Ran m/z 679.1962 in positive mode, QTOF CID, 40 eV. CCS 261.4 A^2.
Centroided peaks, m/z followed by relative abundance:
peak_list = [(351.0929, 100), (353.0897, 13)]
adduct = [2M+Na]+
neutral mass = 328.1028
formula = C13H20N4O2S2
precursor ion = C26H40N8NaO4S4+
